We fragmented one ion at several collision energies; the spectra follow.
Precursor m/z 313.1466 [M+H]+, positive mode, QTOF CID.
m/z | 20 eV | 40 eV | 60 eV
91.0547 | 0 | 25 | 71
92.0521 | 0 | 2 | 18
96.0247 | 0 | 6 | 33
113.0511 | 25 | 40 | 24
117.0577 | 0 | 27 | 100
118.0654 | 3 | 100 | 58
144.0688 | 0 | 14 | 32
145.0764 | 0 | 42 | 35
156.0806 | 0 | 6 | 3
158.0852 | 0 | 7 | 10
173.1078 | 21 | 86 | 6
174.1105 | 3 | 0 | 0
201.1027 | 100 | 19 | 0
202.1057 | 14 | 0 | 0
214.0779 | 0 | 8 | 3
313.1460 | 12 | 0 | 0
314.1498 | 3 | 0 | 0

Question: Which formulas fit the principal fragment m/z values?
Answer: 201.1027 C12H13N2O+, 173.1078 C11H13N2+, 145.0764 C9H9N2+, 118.0654 C8H8N+, 113.0511 C5H6FN2+, 96.0247 C5H3FN+
Question: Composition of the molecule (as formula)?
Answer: C17H17FN4O
Question: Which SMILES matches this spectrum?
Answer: C1(c2cccnc2)C(Nc2ncccc2F)CC(=O)N1C1CC1
